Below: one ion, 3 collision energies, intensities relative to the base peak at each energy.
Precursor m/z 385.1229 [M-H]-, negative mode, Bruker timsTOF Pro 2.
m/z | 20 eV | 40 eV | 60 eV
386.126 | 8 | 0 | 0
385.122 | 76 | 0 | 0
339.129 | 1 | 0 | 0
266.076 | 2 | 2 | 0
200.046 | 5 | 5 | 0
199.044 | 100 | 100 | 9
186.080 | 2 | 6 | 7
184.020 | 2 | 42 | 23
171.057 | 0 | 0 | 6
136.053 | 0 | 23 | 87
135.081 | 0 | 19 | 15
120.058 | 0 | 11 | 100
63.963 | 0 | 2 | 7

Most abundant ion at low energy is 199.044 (C9H11O3S-); at high energy it is 120.058 (C8H8O-).
Question: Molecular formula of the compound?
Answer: C20H22N2O4S
Question: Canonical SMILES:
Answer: O(C)c1c(C)cc(S(=O)(=O)Nc2ccc3[nH]c(CC)cc(=O)c3c2)cc1C
